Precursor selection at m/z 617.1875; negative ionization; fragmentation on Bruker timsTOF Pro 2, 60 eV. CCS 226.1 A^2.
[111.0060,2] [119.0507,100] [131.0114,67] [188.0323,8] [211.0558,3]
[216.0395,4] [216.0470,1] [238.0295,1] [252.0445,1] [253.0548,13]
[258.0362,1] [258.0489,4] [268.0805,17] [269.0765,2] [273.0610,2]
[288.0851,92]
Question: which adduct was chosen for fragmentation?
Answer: [2M-H]-
Question: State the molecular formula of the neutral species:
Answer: C16H14F3NO2
Question: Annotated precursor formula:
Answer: C32H27F6N2O4-
Question: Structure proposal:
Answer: CC(c1cccc(O)c1)N(C)C(=O)c1ccc(F)c(F)c1F
